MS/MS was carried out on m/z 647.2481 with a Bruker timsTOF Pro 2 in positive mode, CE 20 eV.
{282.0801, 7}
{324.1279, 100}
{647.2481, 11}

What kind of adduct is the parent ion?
[2M+H]+
State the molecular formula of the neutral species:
C16H21NO4S
Interpreted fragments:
324.1279 C16H22NO4S+; 282.0801 C13H16NO4S+
Structure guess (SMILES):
CC(C)S(=O)c1ccc(C(=O)N2CCC(C)(C(=O)O)C2)cc1
